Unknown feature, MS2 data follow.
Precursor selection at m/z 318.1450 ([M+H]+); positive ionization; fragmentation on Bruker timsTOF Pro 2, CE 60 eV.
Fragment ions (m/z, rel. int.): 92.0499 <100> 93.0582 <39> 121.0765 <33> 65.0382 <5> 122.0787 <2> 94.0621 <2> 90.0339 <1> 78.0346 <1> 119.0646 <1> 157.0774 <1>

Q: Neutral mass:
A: 317.1376
Q: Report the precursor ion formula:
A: C16H20N3O4+
Q: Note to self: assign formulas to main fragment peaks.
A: 121.0765 C7H9N2+; 93.0582 C6H7N+; 92.0499 C6H6N+; 65.0382 C5H5+
Q: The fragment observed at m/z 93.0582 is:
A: C6H7N+
Q: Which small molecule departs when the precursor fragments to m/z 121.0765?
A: C9H11NO4
Q: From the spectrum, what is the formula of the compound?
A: C16H19N3O4
Q: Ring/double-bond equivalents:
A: 9
Q: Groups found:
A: carboxylic acid, amide, lactam, pyridine, pyrrolidine
Q: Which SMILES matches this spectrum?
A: O=C(O)C1CCN(C(=O)C2CC(=O)N(Cc3ccccn3)C2)C1
Q: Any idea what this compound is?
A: 1-{5-oxo-1-[(pyridin-2-yl)methyl]pyrrolidine-3-carbonyl}pyrrolidine-3-carboxylic acid
